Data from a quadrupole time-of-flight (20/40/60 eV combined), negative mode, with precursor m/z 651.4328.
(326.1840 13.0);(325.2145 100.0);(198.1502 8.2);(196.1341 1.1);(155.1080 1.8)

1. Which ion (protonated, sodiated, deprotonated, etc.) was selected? [2M-H]-
2. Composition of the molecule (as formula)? C17H30N2O4
3. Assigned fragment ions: 325.2145 C17H29N2O4-; 198.1502 C11H20NO2-
4. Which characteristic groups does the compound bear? carboxylic acid, amide, tertiary amine, morpholine
5. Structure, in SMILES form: CC(C)CC1(C(=O)N2CCOC(CN(C)CC(=O)O)C2)CCC1
